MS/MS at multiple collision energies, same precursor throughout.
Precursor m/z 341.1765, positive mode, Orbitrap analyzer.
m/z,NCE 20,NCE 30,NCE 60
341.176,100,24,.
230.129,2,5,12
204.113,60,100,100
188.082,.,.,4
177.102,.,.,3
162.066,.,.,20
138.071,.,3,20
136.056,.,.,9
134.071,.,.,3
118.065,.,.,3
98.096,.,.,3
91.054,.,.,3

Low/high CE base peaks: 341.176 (C19H22FN4O+) / 204.113 (C11H14N3O+).
Which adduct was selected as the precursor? [M+H]+
What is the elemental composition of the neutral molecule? C19H21FN4O
Please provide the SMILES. CC1CC(=O)c2cnc(N3CCN(c4ccc(F)cc4)CC3)nc2C1
Title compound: 2-[4-(4-fluorophenyl)piperazin-1-yl]-7-methyl-7,8-dihydroquinazolin-5(6H)-one
